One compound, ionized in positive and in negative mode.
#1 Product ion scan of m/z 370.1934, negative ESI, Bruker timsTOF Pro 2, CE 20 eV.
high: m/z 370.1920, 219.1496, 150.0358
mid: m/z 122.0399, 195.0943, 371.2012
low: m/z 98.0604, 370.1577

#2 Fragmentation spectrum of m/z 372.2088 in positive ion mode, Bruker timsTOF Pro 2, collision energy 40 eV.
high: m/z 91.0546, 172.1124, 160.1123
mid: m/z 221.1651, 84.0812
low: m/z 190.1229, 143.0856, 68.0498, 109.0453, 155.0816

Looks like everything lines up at 371.2007 from 370.1934 as [M-H]-; 371.2015 from 372.2088 as [M+H]+ neutral.
Molecular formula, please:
C21H26FN3O2
Annotate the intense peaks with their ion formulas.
from the [M-H]- precursor, 219.1496 C13H19N2O-, 195.0943 C10H12FN2O-, 150.0358 C8H5FNO-, 122.0399 C7H5FN-
Which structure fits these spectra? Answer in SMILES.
CN(CC1(O)CCN(Cc2ccccc2)C1)C(=O)NCc1cccc(F)c1
Name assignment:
3-[(1-benzyl-3-hydroxypyrrolidin-3-yl)methyl]-1-[(3-fluorophenyl)methyl]-3-methylurea
